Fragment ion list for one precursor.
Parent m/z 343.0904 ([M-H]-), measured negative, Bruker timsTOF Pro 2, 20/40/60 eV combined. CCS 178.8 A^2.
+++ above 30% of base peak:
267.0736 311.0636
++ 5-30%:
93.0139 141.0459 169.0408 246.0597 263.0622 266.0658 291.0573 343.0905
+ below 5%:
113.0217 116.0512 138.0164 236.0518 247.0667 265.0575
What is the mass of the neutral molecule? 344.0972. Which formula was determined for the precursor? C18H13F2N2O3-. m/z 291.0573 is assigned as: C17H8FN2O2-. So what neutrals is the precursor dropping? CH4O (methanol) to 311.0636. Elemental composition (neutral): C18H14F2N2O3. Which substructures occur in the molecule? ester, amide, methoxy, benzene ring, indole, aryl fluoride. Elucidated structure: COC(=O)C(NC(=O)c1cccc2cc[nH]c12)c1ccc(F)cc1F.
